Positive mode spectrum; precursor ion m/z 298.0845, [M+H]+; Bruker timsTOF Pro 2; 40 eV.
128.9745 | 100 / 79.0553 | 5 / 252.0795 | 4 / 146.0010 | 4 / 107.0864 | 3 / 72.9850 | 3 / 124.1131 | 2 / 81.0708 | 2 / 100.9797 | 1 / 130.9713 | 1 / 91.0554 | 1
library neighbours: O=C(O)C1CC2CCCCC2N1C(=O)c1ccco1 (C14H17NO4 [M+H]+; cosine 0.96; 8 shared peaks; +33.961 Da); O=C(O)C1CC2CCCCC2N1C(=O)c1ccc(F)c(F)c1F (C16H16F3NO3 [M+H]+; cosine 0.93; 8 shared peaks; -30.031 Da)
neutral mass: 297.0768
formula: C14H16ClNO4
fragments: 252.0795 C13H15ClNO2+; 128.9745 C5H2ClO2+; 79.0553 C6H7+
neutral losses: CH2O2 (formic acid (or H2O + CO)) to 252.0795
smiles: O=C(O)C1CC2CCCCC2N1C(=O)c1ccc(Cl)o1
